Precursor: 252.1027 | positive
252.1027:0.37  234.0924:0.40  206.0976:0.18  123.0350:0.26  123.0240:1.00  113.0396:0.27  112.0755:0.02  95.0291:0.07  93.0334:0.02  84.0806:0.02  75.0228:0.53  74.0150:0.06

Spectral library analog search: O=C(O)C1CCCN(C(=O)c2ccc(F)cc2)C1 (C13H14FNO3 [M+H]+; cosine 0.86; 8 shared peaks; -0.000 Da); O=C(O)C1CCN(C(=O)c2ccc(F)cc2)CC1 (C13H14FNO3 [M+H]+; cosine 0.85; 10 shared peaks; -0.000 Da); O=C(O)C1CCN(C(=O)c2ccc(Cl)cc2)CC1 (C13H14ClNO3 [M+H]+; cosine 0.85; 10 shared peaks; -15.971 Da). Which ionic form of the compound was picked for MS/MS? [M+H]+. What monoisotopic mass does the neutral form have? 251.0958. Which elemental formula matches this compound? C13H14FNO3. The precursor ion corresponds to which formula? C13H15FNO3+. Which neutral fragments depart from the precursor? H2O (water) to 234.0924. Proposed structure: O=C(O)C1CCCN(C(=O)c2ccccc2F)C1. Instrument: Orbitrap ID-X, MSn scans merged into one pseudo-MS2. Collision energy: merged NCE 15/20/30/40/60.
